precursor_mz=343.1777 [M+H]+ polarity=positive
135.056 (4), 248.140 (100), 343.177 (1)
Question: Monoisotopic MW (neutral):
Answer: 342.1692
Question: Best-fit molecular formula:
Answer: C18H22N4O3
Question: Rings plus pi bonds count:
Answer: 10
Question: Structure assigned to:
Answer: 1-[(2S,4R)-4-methoxy-2-[(pyridin-3-yloxy)methyl]pyrrolidin-1-yl]-3-(pyrimidin-4-yl)propan-1-one
Question: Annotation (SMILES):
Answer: COC1CC(COc2cccnc2)N(C(=O)CCc2ccncn2)C1
Question: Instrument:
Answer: Bruker timsTOF Pro 2
Question: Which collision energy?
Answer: 20 eV
